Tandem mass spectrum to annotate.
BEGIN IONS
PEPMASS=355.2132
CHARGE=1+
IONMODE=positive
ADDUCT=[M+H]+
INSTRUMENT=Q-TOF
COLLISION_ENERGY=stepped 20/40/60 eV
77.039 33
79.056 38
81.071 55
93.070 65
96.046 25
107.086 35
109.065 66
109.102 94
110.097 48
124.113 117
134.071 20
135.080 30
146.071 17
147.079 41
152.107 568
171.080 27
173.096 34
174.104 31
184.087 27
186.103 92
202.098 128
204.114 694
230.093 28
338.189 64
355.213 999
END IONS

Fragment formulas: 204.114 C11H14N3O+, 202.098 C11H12N3O+, 152.107 C9H14NO+. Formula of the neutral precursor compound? C20H26N4O2. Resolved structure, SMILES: c1c(NC(=O)CC2CC3CCC(C2)N3)ccc2[nH]c(C3CCCO3)nc12. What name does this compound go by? 2-{8-azabicyclo[3.2.1]octan-3-yl}-N-[2-(oxolan-2-yl)-1H-1,3-benzodiazol-5-yl]acetamide.
